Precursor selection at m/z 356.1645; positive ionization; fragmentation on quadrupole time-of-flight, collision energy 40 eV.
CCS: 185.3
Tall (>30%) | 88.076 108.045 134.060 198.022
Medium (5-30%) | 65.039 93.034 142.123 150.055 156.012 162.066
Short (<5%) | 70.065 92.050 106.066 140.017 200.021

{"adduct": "[M+H]+", "formula": "C16H25N3O4S", "groups": "amide; tertiary amine; sulfonamide; benzene ring; morpholine", "smiles": "N(C(C)=O)c1ccc(S(=O)(=O)NCC(C)(C)N2CCOCC2)cc1"}
